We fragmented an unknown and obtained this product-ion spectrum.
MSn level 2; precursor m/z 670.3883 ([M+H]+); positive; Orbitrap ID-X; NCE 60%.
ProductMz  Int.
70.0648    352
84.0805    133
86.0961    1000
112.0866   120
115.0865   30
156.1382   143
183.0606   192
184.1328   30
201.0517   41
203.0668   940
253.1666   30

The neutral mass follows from [M+H]+ as 670.3883 - 1.0073 = 669.3810 Da.
formula_candidates=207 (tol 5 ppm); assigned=C35H49F2N7O4; error=-0.6 ppm; rdbe=14
Top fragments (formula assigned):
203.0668 C13H9F2+, loss of C22H41N7O4
183.0606 C13H8F+, loss of C22H42FN7O4
156.1382 C9H18NO+, loss of C26H32F2N6O3
112.0866 C5H10N3+, loss of C30H40F2N4O4
86.0961 C5H12N+, loss of C30H38F2N6O4
84.0805 C5H10N+, loss of C30H40F2N6O4
70.0648 C4H8N+, loss of C31H42F2N6O4
Output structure CCC(CC)(NC(=O)C(C)C)C(=O)NC(CCCN=C(N)N)C(=O)NC1(C(=O)NC(c2ccc(F)cc2)c2ccc(F)cc2)CCCC1, formula C35H49F2N7O4.
To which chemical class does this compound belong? Carboxylic acids and derivatives / Amino acids, peptides, and analogues
